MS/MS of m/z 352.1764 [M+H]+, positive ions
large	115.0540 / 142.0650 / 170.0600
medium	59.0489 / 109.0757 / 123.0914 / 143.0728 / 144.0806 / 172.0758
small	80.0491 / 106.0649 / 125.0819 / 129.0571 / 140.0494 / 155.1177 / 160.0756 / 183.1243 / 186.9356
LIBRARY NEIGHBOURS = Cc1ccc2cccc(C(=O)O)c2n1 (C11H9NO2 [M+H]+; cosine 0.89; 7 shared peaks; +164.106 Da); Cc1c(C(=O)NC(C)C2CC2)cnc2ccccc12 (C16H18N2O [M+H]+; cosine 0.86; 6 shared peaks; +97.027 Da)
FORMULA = C19H21N5O2
GROUPS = amide; methoxy; benzene ring; pyridine
SMILES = COCCn1nnc2c1CCN(C(=O)c1cnc3ccccc3c1C)C2
INSTRUMENT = Orbitrap ID-X
COLLISION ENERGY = 60% (normalized)
